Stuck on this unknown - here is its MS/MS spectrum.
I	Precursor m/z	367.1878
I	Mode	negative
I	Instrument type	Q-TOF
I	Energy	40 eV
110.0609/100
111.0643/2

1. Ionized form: [M+HCOO]-
2. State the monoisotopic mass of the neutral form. 322.1893
3. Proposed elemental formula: C17H26N2O4
4. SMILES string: CC(C)c1cc(C(=O)NCC2CCC3(CCOCC3)C2O)no1
5. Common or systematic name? N-({1-hydroxy-8-oxaspiro[4.5]decan-2-yl}methyl)-5-(propan-2-yl)-1,2-oxazole-3-carboxamide
